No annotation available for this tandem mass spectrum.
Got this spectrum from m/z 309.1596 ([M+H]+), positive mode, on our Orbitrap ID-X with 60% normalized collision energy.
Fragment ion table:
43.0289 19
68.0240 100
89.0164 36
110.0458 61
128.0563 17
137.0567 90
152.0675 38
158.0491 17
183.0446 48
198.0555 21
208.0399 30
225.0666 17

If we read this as [M+H]+, the neutral should be 309.1596 - 1.0073 = 308.1523 Da.
My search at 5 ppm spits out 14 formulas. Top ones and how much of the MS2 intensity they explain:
C10H22FN6O2P -0.9 ppm, 57%
C12H20N8S -2.7 ppm, 96%
C14H23F3N2S -3.5 ppm, 60%
C12H17FN8O +4.5 ppm, 66%
Anyone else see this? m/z 208.0399 fits C6H6N7S+ from C12H20N8S but nothing from C12H17FN8O.
We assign C12H20N8S, which fits the MS/MS peaks best (-2.7 ppm; RDBE = 7).
Candidate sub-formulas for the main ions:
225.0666 C6H9N8S+, loss of C6H12
208.0399 C6H6N7S+, loss of C6H15N
68.0240 C2H2N3+, loss of C10H19N5S
Observed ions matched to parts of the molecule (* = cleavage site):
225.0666 *Nc1nc(N*)nc(-n2cnc(SC)n2)n1
68.0240 *c1ncn(*)n1
Likely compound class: Triazines / Aminotriazines
Final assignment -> 6-[3-(METHYLSULFANYL)-1H-1,2,4-TRIAZOL-1-YL]-N2,N4-BIS(PROPAN-2-YL)-1,3,5-TRIAZINE-2,4-DIAMINE, C12H20N8S, n1c(NC(C)C)nc(NC(C)C)nc1-n1cnc(SC)n1
